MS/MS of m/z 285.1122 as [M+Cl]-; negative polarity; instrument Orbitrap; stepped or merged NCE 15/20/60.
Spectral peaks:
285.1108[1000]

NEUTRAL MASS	250.1430
CANDIDATE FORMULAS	C12H18N4O2 (-0.7 ppm), C12H26OS2 (+1.2 ppm), C7H19ClN8 (+2.7 ppm), C11H22O6 (+4.6 ppm)
FORMULA	C12H18N4O2
PRECURSOR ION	C12H18ClN4O2-
